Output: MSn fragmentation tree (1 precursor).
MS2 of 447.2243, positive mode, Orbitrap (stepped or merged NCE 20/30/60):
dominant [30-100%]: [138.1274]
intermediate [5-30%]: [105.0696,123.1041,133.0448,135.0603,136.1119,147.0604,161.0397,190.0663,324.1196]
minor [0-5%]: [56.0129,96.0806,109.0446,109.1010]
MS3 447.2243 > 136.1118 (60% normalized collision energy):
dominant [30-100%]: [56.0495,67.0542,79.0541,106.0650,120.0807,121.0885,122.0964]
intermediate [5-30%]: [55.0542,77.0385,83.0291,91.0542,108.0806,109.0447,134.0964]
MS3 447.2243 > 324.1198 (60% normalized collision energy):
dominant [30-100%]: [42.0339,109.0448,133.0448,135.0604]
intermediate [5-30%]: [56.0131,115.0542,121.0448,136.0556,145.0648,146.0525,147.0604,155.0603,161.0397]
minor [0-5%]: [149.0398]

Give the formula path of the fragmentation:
C28H29F2N2O+ -(C19H15F2NO)-> C9H14N+
C28H29F2N2O+ -(C8H13N)-> C20H16F2NO+
{"adduct": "[M+H-H2O]+", "formula": "C28H30F2N2O2", "smiles": "CC1(C)C=C(CN2CC(=Cc3ccc(F)cc3)C(=O)C(=Cc3ccc(F)cc3)C2)C(C)(C)N1O"}
